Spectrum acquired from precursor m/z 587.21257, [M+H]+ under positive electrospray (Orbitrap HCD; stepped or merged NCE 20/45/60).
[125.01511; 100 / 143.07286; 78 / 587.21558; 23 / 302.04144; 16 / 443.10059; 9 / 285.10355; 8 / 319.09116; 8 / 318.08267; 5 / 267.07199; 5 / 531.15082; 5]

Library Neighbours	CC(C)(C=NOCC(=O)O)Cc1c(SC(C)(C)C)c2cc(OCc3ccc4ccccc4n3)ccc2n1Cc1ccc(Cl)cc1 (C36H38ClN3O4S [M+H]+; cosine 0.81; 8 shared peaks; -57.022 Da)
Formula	C34H35ClN2O3S
Fragments	531.15082 C30H28ClN2O3S+, 143.07286 C10H9N+, 125.01511 C7H6Cl+
Rdbe	18
Class	Organoheterocyclic compounds / Quinolines and derivatives
Smiles	CC(C)(C)Sc1c(CC(C)(C)C(=O)O)n(Cc2ccc(Cl)cc2)c2ccc(OCc3ccc4ccccc4n3)cc12
Name	Quiflapon
